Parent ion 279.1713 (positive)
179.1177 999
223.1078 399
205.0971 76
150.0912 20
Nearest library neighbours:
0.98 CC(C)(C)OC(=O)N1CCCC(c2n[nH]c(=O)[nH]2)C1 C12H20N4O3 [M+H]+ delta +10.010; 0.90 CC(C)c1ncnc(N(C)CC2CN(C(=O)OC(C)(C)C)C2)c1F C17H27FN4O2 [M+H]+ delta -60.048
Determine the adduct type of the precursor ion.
[M+H]+
Which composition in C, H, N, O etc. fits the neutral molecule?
C15H22N2O3
Annotate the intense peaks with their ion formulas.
223.1078 C11H15N2O3+, 205.0971 C11H13N2O2+, 179.1177 C10H15N2O+
Predicted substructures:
carbamate, pyridine, piperidine
What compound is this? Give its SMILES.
CC(C)(C)OC(=O)N1CCCC(c2cccc(=O)[nH]2)C1
Which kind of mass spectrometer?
Orbitrap ID-X
Which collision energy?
NCE 20
